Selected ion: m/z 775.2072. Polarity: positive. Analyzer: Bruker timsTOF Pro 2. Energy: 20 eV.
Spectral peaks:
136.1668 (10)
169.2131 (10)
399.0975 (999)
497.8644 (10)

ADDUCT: [2M+Na]+
FORMULA: C18H20N2O5S
